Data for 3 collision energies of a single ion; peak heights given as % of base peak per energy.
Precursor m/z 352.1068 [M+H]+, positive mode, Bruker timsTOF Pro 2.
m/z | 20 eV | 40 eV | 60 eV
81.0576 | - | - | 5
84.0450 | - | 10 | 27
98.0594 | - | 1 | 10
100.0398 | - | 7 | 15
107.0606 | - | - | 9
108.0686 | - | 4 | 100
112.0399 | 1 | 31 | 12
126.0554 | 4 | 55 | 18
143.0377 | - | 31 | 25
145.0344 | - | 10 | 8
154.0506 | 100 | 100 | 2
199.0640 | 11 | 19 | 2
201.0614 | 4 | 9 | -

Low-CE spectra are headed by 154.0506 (C7H8NO3+); high-CE spectra are headed by 108.0686 (C6H8N2+).
1. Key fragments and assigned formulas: 199.0640 C9H12ClN2O+; 154.0506 C7H8NO3+; 143.0377 C6H8ClN2+; 126.0554 C6H8NO2+; 112.0399 C5H6NO2+; 108.0686 C6H8N2+; 100.0398 C4H6NO2+; 84.0450 C4H6NO+
2. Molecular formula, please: C16H18ClN3O4
3. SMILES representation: C(=O)(CC)Nc1ccc(Cl)c(NC(=O)CCN2C(=O)CCC2=O)c1
